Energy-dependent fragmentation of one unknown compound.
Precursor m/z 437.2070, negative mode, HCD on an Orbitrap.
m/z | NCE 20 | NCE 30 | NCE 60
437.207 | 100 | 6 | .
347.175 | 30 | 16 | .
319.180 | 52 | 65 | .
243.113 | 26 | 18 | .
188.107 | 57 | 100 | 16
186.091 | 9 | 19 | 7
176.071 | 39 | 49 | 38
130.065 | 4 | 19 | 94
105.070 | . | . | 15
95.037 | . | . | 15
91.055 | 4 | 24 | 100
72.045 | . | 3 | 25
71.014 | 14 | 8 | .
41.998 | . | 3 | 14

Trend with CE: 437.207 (C25H29N2O5-) dominant early, 91.055 (C7H7-) dominant late.
{"adduct": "[M-H]-", "fragments": "347.175 C22H23N2O2-, 319.180 C21H23N2O-, 243.113 C14H15N2O2-, 188.107 C12H14NO-, 186.091 C12H12NO-, 176.071 C10H10NO2-, 130.065 C9H8N-, 105.070 C8H9-", "formula": "C25H30N2O5", "class": "Carboxylic acids and derivatives / Amino acids, peptides, and analogues", "name": "quinapril", "smiles": "CCOC(=O)C(CCc1ccccc1)NC(C)C(=O)N1Cc2ccccc2CC1C(=O)O"}
